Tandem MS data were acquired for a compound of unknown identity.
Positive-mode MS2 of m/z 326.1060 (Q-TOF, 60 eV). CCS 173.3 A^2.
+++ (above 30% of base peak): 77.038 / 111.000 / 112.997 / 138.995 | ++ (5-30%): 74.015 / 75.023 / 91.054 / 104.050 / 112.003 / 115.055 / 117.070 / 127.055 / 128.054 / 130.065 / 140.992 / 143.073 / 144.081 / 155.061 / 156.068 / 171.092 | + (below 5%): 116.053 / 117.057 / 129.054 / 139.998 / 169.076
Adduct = [M+H]+
Formula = C18H16ClN3O
Smiles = O=C(NCCc1cnn(-c2ccccc2)c1)c1ccccc1Cl
